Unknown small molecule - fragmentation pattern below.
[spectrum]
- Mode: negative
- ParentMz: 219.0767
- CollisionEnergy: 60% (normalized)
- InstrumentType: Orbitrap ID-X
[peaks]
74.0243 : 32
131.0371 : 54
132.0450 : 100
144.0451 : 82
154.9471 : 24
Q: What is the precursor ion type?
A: [M-H]-
Q: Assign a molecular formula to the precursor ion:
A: C11H11N2O3-
Q: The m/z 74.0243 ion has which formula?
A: C2H4NO2-
Q: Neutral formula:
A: C11H12N2O3
Q: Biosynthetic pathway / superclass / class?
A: Amino acids and Peptides > Small peptides
Q: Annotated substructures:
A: carboxylic acid, phenol, primary amine, benzene ring, indole
Q: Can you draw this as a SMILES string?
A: NC(Cc1c[nH]c2ccc(O)cc12)C(=O)O
Q: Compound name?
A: 5-hydroxy-L-tryptophan
